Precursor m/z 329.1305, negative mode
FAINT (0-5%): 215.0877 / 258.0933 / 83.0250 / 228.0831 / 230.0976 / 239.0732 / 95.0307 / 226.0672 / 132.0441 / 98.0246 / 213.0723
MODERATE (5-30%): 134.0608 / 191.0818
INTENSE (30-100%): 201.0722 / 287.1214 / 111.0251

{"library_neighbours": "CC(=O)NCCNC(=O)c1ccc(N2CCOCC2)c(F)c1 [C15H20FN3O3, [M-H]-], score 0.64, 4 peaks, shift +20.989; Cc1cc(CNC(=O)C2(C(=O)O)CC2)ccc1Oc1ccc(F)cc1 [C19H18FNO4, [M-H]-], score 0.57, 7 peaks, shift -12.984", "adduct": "[M-H]-", "neutral_mass": "330.1380", "formula": "C18H19FN2O3", "neutral_losses": "C2H2O (ketene) to 287.1214", "smiles": "c1cc(CNC(=O)CNC(C)=O)cc(C)c1Oc1ccc(F)cc1", "name": "2-acetamido-N-{[4-(4-fluorophenoxy)-3-methylphenyl]methyl}acetamide", "instrument": "Bruker timsTOF Pro 2", "collision_energy": "40 eV", "ccs": "189.9"}
